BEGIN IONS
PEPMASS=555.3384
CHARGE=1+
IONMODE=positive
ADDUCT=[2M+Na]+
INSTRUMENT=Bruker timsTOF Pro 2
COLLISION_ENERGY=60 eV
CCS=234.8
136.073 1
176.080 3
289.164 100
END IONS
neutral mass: 266.1743
formula: C13H22N4O2
fragments: 289.164 C13H22N4NaO2+
smiles: COC1CC(C(=O)Nc2ccn(C(C)C)n2)N(C)C1
